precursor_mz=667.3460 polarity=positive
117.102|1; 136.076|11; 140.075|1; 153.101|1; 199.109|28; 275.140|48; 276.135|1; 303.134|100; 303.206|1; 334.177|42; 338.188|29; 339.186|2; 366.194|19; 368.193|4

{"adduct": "[2M+H]+", "formula": "C17H23N3O4", "smiles": "CCN(CC(=O)NC)C(=O)C1CC(=O)N(c2ccc(OC)cc2)C1", "name": "2-{N-ethyl-1-[1-(4-methoxyphenyl)-5-oxopyrrolidin-3-yl]formamido}-N-methylacetamide", "instrument": "Bruker timsTOF Pro 2", "collision_energy": "40 eV", "ccs": "249.9"}
